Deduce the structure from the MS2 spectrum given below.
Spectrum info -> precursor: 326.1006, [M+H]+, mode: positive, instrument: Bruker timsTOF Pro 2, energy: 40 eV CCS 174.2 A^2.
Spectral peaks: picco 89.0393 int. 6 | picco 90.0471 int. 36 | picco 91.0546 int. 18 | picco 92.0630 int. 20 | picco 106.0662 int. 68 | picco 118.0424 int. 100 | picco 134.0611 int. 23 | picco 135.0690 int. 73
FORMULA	C16H14F3NO3
SMILES	NC(=O)c1ccc(COc2ccccc2OCC(F)(F)F)cc1
